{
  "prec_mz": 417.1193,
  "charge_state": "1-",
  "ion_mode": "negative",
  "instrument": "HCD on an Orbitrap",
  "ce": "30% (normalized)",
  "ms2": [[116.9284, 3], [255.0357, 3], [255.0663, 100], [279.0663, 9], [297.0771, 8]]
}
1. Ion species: [M-H]-
2. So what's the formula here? C21H22O9
3. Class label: Flavonoids
4. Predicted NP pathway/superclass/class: Shikimates and Phenylpropanoids; Flavonoids
5. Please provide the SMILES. O=C1CC(c2ccccc2)Oc2cc(OC3OC(CO)C(O)C(O)C3O)cc(O)c21
6. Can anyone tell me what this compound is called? Pinocembrin-7-O-D-glucoside
7. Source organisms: Viscum articulatum, Viscum coloratum
